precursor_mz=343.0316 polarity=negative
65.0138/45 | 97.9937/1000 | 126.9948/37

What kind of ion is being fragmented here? [M-H]-. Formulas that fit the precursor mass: C9H15Cl2FN6OS (-0.1 ppm), C17H13ClN2O2S (+0.7 ppm), C16H15Cl2FO3 (+1.9 ppm), C15H15ClFO4P (+2.4 ppm), C16H18Cl2O2S (-4.6 ppm); 68 CHNOPSFCl formulas within 5 ppm. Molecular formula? C17H13ClN2O2S. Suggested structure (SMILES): O=C(Nc1nccs1)c1ccc(COc2ccc(Cl)cc2)cc1. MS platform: Orbitrap ID-X. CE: NCE 60%.
